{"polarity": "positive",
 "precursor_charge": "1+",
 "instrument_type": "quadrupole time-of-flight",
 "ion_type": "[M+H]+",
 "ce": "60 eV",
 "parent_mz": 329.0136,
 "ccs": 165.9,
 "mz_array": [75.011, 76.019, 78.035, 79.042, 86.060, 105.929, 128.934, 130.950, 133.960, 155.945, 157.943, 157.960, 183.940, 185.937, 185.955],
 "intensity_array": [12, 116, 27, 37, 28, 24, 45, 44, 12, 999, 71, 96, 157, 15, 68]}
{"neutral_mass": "328.0059", "precursor_ion": "C12H14BrN2O4+", "fragments": "183.940 C6H3BrNO+; 155.945 C5H3BrN+; 76.019 C5H2N+", "formula": "C12H13BrN2O4", "rdbe": "7", "groups": "carboxylic acid, amide, pyridine, morpholine, aryl bromide", "smiles": "O=C(O)CC1COCCN1C(=O)c1cncc(Br)c1"}
